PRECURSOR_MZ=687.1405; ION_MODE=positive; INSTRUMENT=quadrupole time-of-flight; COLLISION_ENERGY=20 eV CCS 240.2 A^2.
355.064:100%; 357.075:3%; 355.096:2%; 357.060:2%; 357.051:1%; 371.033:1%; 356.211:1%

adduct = [2M+Na]+
neutral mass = 332.0743
formula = C15H13FN4O2S
